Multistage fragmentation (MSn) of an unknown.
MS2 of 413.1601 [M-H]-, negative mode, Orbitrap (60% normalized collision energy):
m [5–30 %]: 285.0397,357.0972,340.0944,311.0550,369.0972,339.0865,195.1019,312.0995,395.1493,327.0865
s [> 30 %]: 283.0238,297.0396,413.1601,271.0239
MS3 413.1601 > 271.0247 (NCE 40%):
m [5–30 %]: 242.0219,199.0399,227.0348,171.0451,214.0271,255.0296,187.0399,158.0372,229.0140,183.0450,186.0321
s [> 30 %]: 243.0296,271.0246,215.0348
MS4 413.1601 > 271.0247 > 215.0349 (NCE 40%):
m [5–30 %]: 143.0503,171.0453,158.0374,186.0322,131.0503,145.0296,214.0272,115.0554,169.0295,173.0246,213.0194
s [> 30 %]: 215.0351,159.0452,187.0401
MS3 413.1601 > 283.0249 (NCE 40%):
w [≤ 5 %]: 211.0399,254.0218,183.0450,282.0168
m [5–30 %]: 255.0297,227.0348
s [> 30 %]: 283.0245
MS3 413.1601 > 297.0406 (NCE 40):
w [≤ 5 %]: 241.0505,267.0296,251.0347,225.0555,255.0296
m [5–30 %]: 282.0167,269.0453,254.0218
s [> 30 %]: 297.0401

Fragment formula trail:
C23H25O7- -(C9H18O)-> C14H7O6- -(C2O2)-> C12H7O4-
C23H25O7- -(C8H18O)-> C15H7O6-
C23H25O7- -(C7H16O)-> C16H9O6-
formula: C23H26O7
smiles: CC(C)=CCc1c(O)cc2oc3cc(O)c(O)c(CCC(C)(C)O)c3c(=O)c2c1O
name: Garcinone C
reported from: Garcinia mangostana, Garcinia xipshuanbannaensis
